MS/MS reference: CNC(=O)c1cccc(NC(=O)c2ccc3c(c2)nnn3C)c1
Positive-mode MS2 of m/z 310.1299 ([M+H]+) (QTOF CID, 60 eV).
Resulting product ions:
65.0377	2
77.0387	21
78.0341	19
90.0341	5
91.0182	6
91.0430	2
104.0501	100
105.0326	6
106.0650	8
117.0214	25
127.0532	2
132.0449	89
133.0644	5
139.0562	3
160.0512	9
179.0598	3
Ion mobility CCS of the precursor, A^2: 169.0
